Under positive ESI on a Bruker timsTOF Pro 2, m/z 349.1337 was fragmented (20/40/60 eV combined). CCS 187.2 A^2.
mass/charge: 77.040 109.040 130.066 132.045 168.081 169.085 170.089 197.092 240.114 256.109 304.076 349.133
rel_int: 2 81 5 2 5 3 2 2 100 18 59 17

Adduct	[M+H]+
Formula	C16H20N4O3S
Fragments	304.076 C14H14N3O3S+, 240.114 C14H14N3O+, 130.066 C9H8N+, 109.040 C5H5N2O+
Smiles	CN(C)S(=O)(=O)c1ccc2c(c1)CCCN2C(=O)c1ccnn1C
